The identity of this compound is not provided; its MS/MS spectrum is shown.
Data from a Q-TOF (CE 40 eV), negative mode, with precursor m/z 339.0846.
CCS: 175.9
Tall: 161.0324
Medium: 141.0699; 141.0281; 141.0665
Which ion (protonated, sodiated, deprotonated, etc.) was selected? [M+Cl]-
Give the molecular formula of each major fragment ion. 161.0324 C6H4F3N2-; 141.0665 C6H9N2O2-
Propose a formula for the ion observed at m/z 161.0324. C6H4F3N2-
Going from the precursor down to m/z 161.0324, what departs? C6H11ClN2O2
What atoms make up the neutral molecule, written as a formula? C12H15F3N4O2
IHD? 6
What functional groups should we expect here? amide; urea; pyridine; trifluoromethyl
Putative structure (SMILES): CC(C)(CNC(=O)Nc1cc(C(F)(F)F)ccn1)C(N)=O
